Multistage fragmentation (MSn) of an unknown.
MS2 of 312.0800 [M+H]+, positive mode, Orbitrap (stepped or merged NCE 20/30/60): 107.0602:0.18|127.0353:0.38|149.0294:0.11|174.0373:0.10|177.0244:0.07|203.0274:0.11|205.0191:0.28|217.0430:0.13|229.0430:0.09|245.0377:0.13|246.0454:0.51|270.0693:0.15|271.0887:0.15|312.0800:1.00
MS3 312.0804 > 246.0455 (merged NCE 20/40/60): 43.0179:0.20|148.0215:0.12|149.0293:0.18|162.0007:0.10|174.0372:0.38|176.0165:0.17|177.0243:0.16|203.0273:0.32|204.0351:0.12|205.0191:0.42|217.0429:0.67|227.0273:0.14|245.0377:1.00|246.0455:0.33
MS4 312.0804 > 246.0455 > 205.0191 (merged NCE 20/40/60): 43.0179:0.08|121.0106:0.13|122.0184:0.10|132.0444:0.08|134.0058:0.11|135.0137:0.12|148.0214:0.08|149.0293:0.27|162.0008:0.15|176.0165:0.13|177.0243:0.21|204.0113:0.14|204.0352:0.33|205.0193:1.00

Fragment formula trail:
C16H14N3O2S+ -(C4H4N)-> C12H10N2O2S+ -(C2H3N)-> C10H7NO2S+
Formula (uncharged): C16H13N3O2S. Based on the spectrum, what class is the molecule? Organoheterocyclic compounds / Thienopyrimidines. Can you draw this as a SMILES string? Cc1ccc(-c2csc3nc(C)n(-n4cccc4)c(=O)c23)o1. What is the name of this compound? 2-methyl-5-(5-methyl-2-furanyl)-3-(1-pyrrolyl)-4-thieno[2,3-d]pyrimidinone.
